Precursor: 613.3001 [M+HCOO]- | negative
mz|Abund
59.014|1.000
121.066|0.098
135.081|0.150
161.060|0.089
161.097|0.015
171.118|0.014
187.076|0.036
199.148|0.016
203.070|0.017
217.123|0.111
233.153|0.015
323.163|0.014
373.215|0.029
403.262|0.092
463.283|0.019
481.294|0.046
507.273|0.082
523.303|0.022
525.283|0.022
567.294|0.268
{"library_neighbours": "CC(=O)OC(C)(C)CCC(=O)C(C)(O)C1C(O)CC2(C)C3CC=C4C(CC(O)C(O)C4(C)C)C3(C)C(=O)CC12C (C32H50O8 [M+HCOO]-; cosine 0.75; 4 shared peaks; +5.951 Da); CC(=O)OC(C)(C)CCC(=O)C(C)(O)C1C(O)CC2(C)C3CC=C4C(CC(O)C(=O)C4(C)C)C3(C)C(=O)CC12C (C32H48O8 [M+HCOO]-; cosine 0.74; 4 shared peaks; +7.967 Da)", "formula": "C33H44O8", "neutral_losses": "CH2O2 (formic acid from the adduct) to 567.294", "diagnostic_ions": "59.014 = acetate or sugar cross-ring ion", "class": "Steroid esters", "smiles": "CC(=O)OC1CC2(C)C(CCC3C4(C)C=CC(=O)C(C)C4C(OC(C)=O)C(=O)C32C)C1=C(CCC=C(C)C)C(=O)O", "name": "helvolic acid", "instrument": "Orbitrap ID-X", "collision_energy": "NCE 15/20/60 merged"}
